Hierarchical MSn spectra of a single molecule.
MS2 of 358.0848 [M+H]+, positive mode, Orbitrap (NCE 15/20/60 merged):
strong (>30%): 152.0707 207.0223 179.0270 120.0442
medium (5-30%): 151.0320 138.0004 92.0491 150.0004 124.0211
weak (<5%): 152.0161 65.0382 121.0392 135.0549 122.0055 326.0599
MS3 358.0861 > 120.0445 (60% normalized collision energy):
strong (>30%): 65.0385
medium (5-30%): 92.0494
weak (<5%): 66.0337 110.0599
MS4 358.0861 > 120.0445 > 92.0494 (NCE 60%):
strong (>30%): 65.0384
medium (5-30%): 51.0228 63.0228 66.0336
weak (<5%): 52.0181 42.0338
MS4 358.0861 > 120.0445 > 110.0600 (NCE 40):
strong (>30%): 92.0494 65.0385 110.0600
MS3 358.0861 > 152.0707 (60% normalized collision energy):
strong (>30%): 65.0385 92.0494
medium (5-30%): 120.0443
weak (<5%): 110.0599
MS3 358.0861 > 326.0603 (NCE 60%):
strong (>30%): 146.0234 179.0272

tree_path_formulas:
C17H16N3O4S+ -(C10H10N2O3S)-> C7H6NO+ -(CO)-> C6H6N+
C17H16N3O4S+ -(C9H6N2O2S)-> C8H10NO2+
C17H16N3O4S+ -(CH4O)-> C16H12N3O3S+
Elemental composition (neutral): C17H15N3O4S. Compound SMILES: COC(=O)c1ccccc1NC(=O)CSc1[nH]c(=O)cc(C)c1C#N. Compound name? methyl 2-({[(3-cyano-4-methyl-6-oxo-1,6-dihydro-2-pyridinyl)sulfanyl]acetyl}amino)benzoate.
